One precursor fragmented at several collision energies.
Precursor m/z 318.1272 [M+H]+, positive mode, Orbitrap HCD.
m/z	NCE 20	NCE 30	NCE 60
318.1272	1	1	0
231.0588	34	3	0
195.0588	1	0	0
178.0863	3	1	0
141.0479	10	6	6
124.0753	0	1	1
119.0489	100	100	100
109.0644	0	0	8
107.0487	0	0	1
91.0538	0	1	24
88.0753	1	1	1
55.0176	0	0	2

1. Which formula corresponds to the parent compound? C16H19N3O2S
2. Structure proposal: Cc1cccc(C(=O)Nc2ncc(CN3CCOCC3)s2)c1
